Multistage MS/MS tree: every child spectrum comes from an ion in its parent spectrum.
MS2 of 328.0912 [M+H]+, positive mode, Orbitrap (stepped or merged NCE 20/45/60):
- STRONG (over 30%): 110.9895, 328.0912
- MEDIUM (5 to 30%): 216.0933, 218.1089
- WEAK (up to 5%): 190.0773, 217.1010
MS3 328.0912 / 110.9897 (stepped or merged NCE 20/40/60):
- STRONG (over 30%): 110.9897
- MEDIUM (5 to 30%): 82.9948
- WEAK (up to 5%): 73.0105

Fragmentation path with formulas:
C17H15FN3OS+, minus C12H12FN3 gives C5H3OS+
- Predicted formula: C17H14FN3OS
- Can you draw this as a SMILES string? O=C(c1ccsc1)N1CCCn2cc(-c3ccccc3F)nc21
- Substance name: 2-(2-FLUOROPHENYL)-8-(THIOPHENE-3-CARBONYL)-5H,6H,7H,8H-IMIDAZO[1,2-A]PYRIMIDINE
